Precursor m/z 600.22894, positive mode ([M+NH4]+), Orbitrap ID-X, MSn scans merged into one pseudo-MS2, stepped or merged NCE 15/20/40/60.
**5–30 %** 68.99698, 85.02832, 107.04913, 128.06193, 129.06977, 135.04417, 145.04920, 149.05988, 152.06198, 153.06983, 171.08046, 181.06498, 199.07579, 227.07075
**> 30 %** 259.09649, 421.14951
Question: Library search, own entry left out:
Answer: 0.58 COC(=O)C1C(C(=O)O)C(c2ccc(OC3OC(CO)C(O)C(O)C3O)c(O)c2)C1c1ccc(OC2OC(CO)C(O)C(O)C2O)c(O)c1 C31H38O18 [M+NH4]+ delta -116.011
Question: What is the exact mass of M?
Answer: 582.1949
Question: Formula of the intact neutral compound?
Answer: C27H34O14
Question: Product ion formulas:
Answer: 421.14951 C21H25O9+, 259.09649 C15H15O4+, 227.07075 C14H11O3+, 135.04417 C8H7O2+, 107.04913 C7H7O+
Question: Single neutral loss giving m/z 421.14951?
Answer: C6H13NO5
Question: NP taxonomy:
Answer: Shikimates and Phenylpropanoids / Stilbenoids
Question: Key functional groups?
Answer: phenol, alcohol, methoxy, glycoside, benzene ring
Question: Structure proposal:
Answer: COc1cc(C=Cc2cc(O)cc(OC3OC(CO)C(O)C(O)C3O)c2)ccc1OC1OC(CO)C(O)C(O)C1O
Question: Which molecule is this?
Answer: Gnetifolin K
